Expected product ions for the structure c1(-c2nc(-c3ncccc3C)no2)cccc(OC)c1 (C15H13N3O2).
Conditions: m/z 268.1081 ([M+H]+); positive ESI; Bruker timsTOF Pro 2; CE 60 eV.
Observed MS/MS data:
77.039 999 C6H5+
92.026 903
107.050 163 C7H7O+
79.055 39 C6H7+
63.024 34 C5H3+
135.045 27
64.031 24 C5H4+
